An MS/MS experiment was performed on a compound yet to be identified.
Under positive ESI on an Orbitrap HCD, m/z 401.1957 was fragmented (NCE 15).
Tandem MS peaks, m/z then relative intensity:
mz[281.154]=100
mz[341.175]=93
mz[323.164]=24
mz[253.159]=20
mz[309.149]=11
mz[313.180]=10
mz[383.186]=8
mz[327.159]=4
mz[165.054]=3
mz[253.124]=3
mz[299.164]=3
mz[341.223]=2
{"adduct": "[M+H-H2O]+", "neutral_mass": "418.1992", "precursor_ion": "C23H29O6+", "fragments": "383.186 C23H27O5+; 341.175 C21H25O4+; 327.159 C20H23O4+; 323.164 C21H23O3+; 313.180 C20H25O3+; 309.149 C20H21O3+; 281.154 C19H21O2+; 253.159 C18H21O+", "neutral_losses": "H2O (water) to 383.186; C2H4O2 (acetic acid) to 341.175; C3H6O2 (C3H6O2 (methyl acetate or propionic acid)) to 327.159", "formula": "C23H30O7", "rdbe": "9", "groups": "ester; ketone; phenol; alcohol; methoxy; benzene ring", "smiles": "C1(O)c2cc(C(C)C)cc(O)c2C2(C)C(=O)CCC(C)(C(=O)OC)C2C1OC(C)=O"}
